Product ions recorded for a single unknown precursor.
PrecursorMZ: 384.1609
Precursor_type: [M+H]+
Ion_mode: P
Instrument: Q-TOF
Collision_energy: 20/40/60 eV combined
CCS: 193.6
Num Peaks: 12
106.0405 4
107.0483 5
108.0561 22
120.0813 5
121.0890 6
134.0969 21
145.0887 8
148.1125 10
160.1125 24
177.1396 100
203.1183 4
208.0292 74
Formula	C18H21N7OS
Smiles	Cc1[nH]ncc1-c1nnc(NC(=O)N2Cc3ccccc3N(C)CC2C)s1
